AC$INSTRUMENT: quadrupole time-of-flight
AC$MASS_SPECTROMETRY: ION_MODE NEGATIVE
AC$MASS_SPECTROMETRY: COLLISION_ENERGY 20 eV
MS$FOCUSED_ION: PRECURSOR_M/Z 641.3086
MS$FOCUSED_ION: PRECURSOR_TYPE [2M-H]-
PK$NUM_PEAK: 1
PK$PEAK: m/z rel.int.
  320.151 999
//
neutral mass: 321.1576
formula: C17H23NO5
